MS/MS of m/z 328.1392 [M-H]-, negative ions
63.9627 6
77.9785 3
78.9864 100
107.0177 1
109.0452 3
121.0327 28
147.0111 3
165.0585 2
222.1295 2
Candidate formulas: C16H24FNO3S (+1.2 ppm), C15H23NO7 (-3.0 ppm), C12H26ClFN3O2P (+9.0 ppm), C9H25ClN7O2P (-9.5 ppm); 42 CHNOPSFCl formulas within 10 ppm. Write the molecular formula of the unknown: C16H24FNO3S. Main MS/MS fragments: 147.0111 C5H7O3S-; 121.0327 C4H9O2S-; 78.9864 CH3O2S-; 63.9627 O2S-. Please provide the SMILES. CC(C)S(=O)(=O)CC(=O)NC(c1cccc(F)c1)C(C)(C)C. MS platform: Bruker timsTOF Pro 2. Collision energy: 40 eV. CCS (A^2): 177.4.
